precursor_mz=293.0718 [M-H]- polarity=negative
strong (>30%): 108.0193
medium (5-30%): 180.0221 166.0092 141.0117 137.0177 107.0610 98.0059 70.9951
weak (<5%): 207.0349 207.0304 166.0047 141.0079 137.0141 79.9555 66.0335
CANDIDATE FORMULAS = C12H14N4O3S (+1.4 ppm), C7H15ClN8OS (+4.3 ppm), C13H7FN8 (+4.4 ppm), C9H12F2N4O5 (+5.1 ppm), C19H15ClO (-7.0 ppm); 49 CHNOPSFCl formulas within 10 ppm
FORMULA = C12H14N4O3S
FRAGMENTS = 108.0193 C4H2N3O-, 107.0610 C6H7N2-, 98.0059 C4H4NS-
SMILES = Cc1ncsc1C(=O)Nc1ccn(C(C)(C)C(=O)O)n1
INSTRUMENT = Bruker timsTOF Pro 2
COLLISION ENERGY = 40 eV
CCS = 184.8
